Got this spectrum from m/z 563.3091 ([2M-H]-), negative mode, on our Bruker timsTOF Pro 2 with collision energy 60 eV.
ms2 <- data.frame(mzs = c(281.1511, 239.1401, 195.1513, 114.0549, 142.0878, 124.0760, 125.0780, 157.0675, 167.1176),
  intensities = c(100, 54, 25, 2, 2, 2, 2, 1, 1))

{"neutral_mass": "282.1580", "formula": "C14H22N2O4", "smiles": "C1(NC(=O)C2CCCN2C(C)=O)CCC(C(=O)O)CC1"}
